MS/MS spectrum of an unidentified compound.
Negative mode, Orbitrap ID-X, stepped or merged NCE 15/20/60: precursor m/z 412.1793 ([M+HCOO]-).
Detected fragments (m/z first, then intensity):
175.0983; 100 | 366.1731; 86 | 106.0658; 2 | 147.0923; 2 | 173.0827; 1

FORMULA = C20H22FN5O
NAME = 1-[3-(propan-2-yl)-[1,2,4]triazolo[4,3-a]pyridin-6-yl]-3-[(1r,3r)-3-(3-fluorophenyl)cyclobutyl]urea
SMILES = CC(C)c1nnc2ccc(NC(=O)NC3CC(c4cccc(F)c4)C3)cn12
